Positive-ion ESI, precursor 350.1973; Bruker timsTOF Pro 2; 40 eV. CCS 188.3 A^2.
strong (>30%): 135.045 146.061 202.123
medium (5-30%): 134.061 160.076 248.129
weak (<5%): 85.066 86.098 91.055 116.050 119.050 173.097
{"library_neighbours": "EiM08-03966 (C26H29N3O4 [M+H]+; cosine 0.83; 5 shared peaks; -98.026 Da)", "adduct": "[M+H]+", "neutral_mass": "349.1889", "candidate_formulas": "C14H28ClF4N3 (-2.2 ppm), C19H27NO5 (+3.2 ppm), C13H28N5O4P (+6.1 ppm); 27 CHNOPSFCl formulas within 10 ppm", "formula": "C19H27NO5", "diagnostic_ions": "91.055 = benzyl/tropylium, 86.098 = leucine/isoleucine immonium", "smiles": "CC(C)CC(NC(=O)c1ccccc1COC1CCOCC1)C(=O)O"}
